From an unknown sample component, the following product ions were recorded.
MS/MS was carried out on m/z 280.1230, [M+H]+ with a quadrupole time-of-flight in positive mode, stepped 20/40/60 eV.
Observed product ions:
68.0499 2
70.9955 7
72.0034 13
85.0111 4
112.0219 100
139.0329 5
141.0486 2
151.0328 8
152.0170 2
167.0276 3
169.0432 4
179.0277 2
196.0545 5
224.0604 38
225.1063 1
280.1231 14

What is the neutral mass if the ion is [M+H]+? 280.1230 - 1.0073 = 279.1157 Da.
Formula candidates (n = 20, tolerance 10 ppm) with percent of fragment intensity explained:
C12H17N5OS +1.2 ppm, 100%
C9H18FN5O2S -2.9 ppm, 70%
C10H22N3O2PS -4.7 ppm, 70%
C11H22ClN3OS -5.3 ppm, 66%
C11H21NO5S +6.0 ppm, 64%
Formula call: C12H17N5OS | +1.2 ppm | RDBE 7
Explaining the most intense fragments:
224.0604 C8H10N5OS+, loss of butene (C4H8)
139.0329 C6H7N2S+, loss of C6H11N3O
112.0219 C5H6NS+, loss of C7H12N4O
Bond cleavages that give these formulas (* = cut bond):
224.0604 *n1cc(C(=O)NCc2nc(C)cs2)nn1
112.0219 *Cc1nc(C)cs1
Our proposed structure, Cc1csc(CNC(=O)c2cn(C(C)(C)C)nn2)n1, matches the formula C12H17N5OS.
